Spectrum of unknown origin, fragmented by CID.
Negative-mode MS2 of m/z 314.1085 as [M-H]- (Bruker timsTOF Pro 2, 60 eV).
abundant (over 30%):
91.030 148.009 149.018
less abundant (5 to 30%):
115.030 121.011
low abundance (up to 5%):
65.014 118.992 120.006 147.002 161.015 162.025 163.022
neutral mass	315.1154
fragments	149.018 C7H5N2S-; 148.009 C7H4N2S-; 91.030 C5H3N2-
formula	C15H17N5OS
smiles	Cc1n[nH]c(C)c1CCNC(=O)c1ccc(-c2cc[nH]n2)s1
